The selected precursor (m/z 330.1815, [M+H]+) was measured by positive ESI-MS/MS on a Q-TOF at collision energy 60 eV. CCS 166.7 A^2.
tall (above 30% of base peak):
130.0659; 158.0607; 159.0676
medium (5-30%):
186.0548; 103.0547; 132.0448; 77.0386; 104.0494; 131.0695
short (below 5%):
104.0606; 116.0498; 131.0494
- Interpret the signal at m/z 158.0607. C10H8NO+
- Neutral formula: C18H23N3O3
- Which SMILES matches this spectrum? CN(C)CC1CN(C(=O)Cn2ccc(=O)c3ccccc32)CCO1
